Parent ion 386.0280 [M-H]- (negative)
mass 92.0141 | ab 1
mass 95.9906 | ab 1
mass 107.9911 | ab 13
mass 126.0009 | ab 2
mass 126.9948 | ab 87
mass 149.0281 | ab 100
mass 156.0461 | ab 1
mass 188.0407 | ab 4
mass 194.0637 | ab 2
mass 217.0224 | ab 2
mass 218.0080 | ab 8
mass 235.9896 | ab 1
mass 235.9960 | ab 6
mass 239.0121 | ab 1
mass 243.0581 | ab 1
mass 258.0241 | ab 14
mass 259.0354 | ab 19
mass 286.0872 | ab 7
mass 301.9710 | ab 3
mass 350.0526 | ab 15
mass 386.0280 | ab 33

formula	C16H18ClNO4S2
precursor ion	C16H17ClNO4S2-
fragments	350.0526 C16H16NO4S2-; 149.0281 C5H9O3S-; 126.9948 C6H4ClO-; 107.9911 C5H2NS-
rdbe	8
smiles	O=S(=O)(Cc1csc(COc2ccc(Cl)cc2)n1)CC1CCOC1
name	2-[(4-chlorophenoxy)methyl]-4-{[(oxolan-3-yl)methanesulfonyl]methyl}-1,3-thiazole
instrument	Bruker timsTOF Pro 2
collision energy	20/40/60 eV combined
ccs	190.2
